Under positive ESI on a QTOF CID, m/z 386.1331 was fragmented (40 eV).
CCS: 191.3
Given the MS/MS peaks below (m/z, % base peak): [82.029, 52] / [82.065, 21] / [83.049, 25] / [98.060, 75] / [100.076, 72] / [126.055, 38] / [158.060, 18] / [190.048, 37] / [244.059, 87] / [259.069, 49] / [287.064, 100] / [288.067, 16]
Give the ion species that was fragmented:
[M+H]+
Computed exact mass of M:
385.1249
Parent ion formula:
C17H19F3N3O4+
Label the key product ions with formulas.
287.064 C12H10F3N2O3+, 259.069 C11H10F3N2O2+, 244.059 C11H9F3NO2+, 190.048 C8H7F3NO+, 126.055 C6H8NO2+, 100.076 C5H10NO+, 98.060 C5H8NO+, 82.029 C4H4NO+
Proposed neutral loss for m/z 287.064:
C5H9NO
Provide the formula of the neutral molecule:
C17H18F3N3O4
Anyone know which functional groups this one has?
lactam, urea, benzene ring, morpholine, pyrrolidine, trifluoromethyl
Propose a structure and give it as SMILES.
O=C1C(NC(=O)N2CC3CC2CO3)CCN1c1cccc(OC(F)(F)F)c1
